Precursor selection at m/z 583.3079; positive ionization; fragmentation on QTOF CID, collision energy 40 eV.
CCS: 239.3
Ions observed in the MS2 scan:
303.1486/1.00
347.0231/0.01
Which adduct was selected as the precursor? [2M+Na]+. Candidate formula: C15H21FN2O2.
